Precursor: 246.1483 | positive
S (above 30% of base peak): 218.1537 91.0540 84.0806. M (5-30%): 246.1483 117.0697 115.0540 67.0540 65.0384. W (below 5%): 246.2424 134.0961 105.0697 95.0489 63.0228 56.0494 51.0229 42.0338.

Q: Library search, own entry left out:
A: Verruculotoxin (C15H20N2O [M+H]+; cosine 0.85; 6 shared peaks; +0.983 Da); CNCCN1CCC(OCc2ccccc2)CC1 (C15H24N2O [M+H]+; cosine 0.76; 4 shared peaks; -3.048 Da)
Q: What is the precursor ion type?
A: [M+H-H2O]+
Q: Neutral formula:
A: C15H21NO3
Q: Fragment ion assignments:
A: 218.1537 C14H20NO+, 117.0697 C9H9+, 91.0540 C7H7+, 84.0806 C5H10N+, 67.0540 C5H7+
Q: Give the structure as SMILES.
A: O=C(O)C1(NC(CO)Cc2ccccc2)CCCC1
Q: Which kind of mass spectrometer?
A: Orbitrap ID-X, MSn scans merged into one pseudo-MS2
Q: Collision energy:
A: stepped or merged NCE 20/30/40/60
